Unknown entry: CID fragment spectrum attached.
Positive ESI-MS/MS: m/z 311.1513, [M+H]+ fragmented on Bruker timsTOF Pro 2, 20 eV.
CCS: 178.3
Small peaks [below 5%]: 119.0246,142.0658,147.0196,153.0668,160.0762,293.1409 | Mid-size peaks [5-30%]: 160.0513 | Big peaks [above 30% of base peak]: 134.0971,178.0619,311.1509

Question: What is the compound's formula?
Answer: C17H18N4O2
Question: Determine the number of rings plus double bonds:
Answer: 11
Question: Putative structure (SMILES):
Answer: CNC(=O)c1cccc(NC(=O)N2CCc3ccccc3C2)n1
